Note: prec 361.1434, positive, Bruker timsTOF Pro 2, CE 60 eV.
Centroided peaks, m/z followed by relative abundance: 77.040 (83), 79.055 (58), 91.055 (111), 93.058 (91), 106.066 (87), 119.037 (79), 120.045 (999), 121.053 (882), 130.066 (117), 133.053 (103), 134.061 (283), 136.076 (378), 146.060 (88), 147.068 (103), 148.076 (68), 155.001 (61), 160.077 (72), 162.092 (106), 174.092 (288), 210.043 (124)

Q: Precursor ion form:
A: [M+H]+
Q: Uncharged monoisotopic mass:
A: 360.1353
Q: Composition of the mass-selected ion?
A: C18H22ClN4O2+
Q: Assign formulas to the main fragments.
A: 174.092 C11H12NO+, 136.076 C8H10NO+, 120.045 C7H6NO+
Q: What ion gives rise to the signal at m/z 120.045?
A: C7H6NO+
Q: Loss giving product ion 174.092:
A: C7H10ClN3O
Q: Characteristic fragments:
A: 77.040 = phenyl
Q: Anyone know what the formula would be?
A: C18H21ClN4O2
Q: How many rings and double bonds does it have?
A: 10
Q: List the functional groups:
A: amide; methoxy; aniline nitrogen; benzene ring; pyridine; piperidine; aryl chloride
Q: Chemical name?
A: 5-chloro-6-{[1-(2-methoxyphenyl)piperidin-4-yl]amino}pyridine-3-carboxamide
Q: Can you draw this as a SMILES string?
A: N(c1ncc(C(N)=O)cc1Cl)C1CCN(c2ccccc2OC)CC1
